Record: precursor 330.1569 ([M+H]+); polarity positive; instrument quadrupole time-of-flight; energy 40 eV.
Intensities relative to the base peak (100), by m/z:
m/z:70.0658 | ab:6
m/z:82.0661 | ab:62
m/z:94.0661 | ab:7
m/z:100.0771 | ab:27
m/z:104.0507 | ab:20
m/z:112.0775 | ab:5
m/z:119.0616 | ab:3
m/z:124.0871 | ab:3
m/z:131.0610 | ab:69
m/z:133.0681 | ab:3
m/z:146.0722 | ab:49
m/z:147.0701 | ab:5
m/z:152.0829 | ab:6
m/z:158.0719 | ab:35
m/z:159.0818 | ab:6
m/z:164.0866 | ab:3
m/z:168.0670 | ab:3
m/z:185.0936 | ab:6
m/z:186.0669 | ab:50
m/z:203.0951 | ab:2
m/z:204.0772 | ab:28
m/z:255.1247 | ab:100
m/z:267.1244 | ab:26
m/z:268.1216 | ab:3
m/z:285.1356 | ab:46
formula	C16H19N5O3
smiles	NC(=O)C1(NC(=O)Cn2cnc(-c3ccccc3)n2)CCOCC1
